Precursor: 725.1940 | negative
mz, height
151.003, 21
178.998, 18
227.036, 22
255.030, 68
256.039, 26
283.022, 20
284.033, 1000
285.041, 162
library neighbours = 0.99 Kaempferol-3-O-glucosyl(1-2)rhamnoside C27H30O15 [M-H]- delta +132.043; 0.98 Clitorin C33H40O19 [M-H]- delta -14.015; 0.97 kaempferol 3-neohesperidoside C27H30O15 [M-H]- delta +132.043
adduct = [M-H]-
formula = C32H38O19
fragments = 285.041 C15H9O6-, 284.033 C15H8O6-, 255.030 C14H7O5-
diagnostic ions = 151.003 = flavonoid A-ring RDA ion (1,3A-)
rdbe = 14
np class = Shikimates and Phenylpropanoids / Flavonoids
smiles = CC1OC(OCC2OC(Oc3c(-c4ccc(O)cc4)oc4cc(O)cc(O)c4c3=O)C(OC3OCC(O)C(O)C3O)C(O)C2O)C(O)C(O)C1O
name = Camelliaside B
reported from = Vicia faba, Phaseolus vulgaris, Camellia sinensis
instrument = Orbitrap ID-X
collision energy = 45% (normalized)
